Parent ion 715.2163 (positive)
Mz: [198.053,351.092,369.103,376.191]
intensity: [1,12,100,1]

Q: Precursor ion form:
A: [2M+Na]+
Q: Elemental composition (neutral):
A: C18H16F2N2O3
Q: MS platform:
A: Bruker timsTOF Pro 2
Q: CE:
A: 40 eV
Q: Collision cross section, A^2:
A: 252.2
